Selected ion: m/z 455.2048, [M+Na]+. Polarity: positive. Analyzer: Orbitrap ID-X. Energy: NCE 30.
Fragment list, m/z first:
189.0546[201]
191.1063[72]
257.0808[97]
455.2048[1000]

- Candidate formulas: C17H32N6O5S (+0.2 ppm), C15H34FN4O7P (+1.5 ppm), C24H32O7 (+1.8 ppm), C21H37Cl2F3O (-4.1 ppm); 63 CHNOPSFCl formulas within 5 ppm
- Best-fit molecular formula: C24H32O7
- Chemotaxonomic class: Dibenzylbutane lignans
- What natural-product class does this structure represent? Shikimates and Phenylpropanoids > Lignans
- Chemical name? Niranthin
- What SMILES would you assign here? COCC(Cc1ccc(OC)c(OC)c1)C(COC)Cc1cc(OC)c2c(c1)OCO2
